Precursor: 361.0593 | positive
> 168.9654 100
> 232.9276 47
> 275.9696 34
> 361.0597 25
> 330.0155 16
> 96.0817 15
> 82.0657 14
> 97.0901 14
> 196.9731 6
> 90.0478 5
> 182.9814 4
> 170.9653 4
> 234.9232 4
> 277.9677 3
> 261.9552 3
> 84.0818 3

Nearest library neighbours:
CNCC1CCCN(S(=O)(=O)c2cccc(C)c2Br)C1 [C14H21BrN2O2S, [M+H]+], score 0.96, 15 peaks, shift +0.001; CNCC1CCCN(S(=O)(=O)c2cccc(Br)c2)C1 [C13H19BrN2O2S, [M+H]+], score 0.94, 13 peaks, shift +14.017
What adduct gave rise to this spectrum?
[M+H]+
Identify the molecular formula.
C14H21BrN2O2S
Are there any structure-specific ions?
84.0818 = tetrahydropyridinium (piperidine type)
Detected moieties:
secondary amine, sulfonamide, benzene ring, piperidine, aryl bromide
Annotated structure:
CNCC1CCCN(S(=O)(=O)c2cccc(Br)c2C)C1
Which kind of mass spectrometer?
Bruker timsTOF Pro 2
Collision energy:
40 eV
Collision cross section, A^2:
171.8
